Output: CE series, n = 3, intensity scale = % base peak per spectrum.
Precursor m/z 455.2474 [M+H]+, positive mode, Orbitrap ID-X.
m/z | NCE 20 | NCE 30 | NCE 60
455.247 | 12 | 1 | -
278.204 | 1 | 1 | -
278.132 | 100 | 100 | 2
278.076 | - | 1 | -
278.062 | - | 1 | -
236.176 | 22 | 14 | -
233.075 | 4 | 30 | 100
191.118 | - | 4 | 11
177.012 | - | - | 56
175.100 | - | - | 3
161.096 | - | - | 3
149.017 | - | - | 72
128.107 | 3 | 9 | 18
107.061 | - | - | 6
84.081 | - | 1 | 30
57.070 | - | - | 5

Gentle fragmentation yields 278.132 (C14H20N3OS+) as the main ion, while stronger fragmentation makes 233.075 (C12H13N2OS+) the main ion.
{"formula": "C25H34N4O2S", "class": "N-phenylthioureas", "name": "Tenovin-6", "smiles": "CN(C)CCCCC(=O)Nc1ccc(NC(=S)NC(=O)c2ccc(C(C)(C)C)cc2)cc1"}
